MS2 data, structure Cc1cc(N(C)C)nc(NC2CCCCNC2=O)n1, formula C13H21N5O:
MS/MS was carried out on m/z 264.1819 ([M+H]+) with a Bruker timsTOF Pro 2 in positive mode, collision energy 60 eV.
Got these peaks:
Intense [above 30% of base peak]: 84.081, 95.061, 107.061, 109.076, 136.087, 153.114 | Moderate [5-30%]: 80.049, 96.056, 109.063, 119.061, 177.114
Ion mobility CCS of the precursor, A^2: 163.0
